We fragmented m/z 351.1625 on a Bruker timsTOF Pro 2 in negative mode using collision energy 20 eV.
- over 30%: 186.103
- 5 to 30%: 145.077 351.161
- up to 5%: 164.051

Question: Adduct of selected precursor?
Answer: [M-H]-
Question: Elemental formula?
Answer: C20H21FN4O
Question: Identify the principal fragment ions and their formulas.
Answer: 186.103 C11H12N3-; 145.077 C9H9N2-
Question: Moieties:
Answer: urea; benzene ring; pyrazole; aryl fluoride
Question: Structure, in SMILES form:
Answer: Cc1nn(-c2ccccc2)c(C)c1NC(=O)NC(C)c1ccc(F)cc1
